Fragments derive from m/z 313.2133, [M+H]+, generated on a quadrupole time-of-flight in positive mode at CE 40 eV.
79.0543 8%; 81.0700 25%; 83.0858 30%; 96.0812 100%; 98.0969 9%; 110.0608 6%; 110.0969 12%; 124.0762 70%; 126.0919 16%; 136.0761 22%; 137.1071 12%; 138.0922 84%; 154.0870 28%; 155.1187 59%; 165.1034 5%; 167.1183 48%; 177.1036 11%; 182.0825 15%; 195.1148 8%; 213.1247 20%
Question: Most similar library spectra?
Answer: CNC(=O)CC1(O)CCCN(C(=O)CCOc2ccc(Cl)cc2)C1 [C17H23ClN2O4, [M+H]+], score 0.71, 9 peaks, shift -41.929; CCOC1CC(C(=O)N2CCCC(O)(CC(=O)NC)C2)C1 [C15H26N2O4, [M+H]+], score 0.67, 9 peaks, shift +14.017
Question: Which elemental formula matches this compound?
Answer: C16H28N2O4
Question: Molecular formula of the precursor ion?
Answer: C16H29N2O4+
Question: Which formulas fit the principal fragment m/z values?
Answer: 167.1183 C9H15N2O+; 155.1187 C8H15N2O+; 154.0870 C8H12NO2+; 138.0922 C8H12NO+; 124.0762 C7H10NO+; 96.0812 C6H10N+; 83.0858 C6H11+; 81.0700 C6H9+
Question: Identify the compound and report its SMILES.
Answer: CNC(=O)CC1(O)CCCN(C(=O)COCC2CCCC2)C1
Question: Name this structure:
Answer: 2-{1-[2-(cyclopentylmethoxy)acetyl]-3-hydroxypiperidin-3-yl}-N-methylacetamide
